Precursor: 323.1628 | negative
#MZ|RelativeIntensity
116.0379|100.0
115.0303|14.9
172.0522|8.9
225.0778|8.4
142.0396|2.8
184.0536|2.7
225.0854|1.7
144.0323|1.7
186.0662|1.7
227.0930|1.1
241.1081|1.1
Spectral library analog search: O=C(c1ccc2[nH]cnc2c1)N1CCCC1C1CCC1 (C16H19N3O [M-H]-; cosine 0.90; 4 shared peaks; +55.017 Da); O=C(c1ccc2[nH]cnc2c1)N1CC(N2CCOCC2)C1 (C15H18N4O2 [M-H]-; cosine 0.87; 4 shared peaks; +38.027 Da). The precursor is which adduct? [M-H]-. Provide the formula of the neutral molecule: C17H20N6O. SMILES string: CN1CCN(C(=O)c2ccc3[nH]cnc3c2)CC1c1nccn1C. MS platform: Bruker timsTOF Pro 2. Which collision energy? 60 eV. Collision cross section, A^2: 176.0.
